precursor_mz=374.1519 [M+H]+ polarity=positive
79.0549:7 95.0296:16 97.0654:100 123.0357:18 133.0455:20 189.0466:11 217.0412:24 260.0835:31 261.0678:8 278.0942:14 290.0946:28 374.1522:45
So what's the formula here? C19H20FN3O4
RDB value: 11
Substructures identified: amide, benzene ring, morpholine, aryl fluoride
What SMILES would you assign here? O=C(c1ccc(=O)n(-c2ccccc2F)n1)N1CCOC2(CCCOC2)C1
Which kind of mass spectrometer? Bruker timsTOF Pro 2
Collision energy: stepped 20/40/60 eV
Collision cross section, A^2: 184.4
